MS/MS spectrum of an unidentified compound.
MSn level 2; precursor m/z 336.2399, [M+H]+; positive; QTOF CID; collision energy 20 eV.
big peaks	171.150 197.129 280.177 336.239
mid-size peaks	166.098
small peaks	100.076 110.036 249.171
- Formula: C17H29N5O2
- Annotated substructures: tertiary amine; urea; morpholine; pyrrolidine; pyrazole
- Propose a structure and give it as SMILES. CC(C)(C)n1cc(NC(=O)N2CCC(CN3CCOCC3)C2)cn1
